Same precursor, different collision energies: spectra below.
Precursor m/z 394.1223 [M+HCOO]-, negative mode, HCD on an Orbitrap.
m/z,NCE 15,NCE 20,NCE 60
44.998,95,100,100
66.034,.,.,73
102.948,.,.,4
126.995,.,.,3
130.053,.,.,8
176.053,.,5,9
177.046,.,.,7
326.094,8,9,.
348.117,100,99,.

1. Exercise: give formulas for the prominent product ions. 348.117 C20H18N3OS-, 66.034 C4H4N-
2. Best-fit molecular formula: C20H19N3OS
3. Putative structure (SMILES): Cn1ccc2cc(NC(=O)CC(c3ccsc3)n3cccc3)ccc21
